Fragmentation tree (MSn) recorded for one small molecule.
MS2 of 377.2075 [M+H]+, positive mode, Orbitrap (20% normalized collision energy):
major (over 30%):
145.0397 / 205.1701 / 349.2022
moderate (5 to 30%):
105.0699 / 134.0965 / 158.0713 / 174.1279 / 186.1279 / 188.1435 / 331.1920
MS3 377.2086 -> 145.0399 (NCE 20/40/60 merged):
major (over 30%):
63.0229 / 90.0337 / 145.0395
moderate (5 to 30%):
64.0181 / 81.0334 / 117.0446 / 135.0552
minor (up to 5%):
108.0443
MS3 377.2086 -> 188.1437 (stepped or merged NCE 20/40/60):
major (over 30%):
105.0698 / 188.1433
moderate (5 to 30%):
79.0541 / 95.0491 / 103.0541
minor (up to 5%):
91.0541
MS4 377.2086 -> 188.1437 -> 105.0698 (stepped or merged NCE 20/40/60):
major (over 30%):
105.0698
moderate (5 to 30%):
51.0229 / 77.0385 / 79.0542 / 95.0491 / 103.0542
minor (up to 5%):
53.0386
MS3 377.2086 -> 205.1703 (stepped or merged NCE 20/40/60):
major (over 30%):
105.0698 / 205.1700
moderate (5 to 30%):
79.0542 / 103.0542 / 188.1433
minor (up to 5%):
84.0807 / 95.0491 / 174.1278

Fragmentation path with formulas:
C21H25N6O+ -(C8H7N5O)-> C13H18N+ -(C5H9N)-> C8H9+
C21H25N6O+ -(C8H4N4O)-> C13H21N2+
1. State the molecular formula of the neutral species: C21H24N6O
2. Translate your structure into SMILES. O=C(NCC1CCN(CCc2ccccc2)C1)c1ccc(-n2cnnn2)cc1
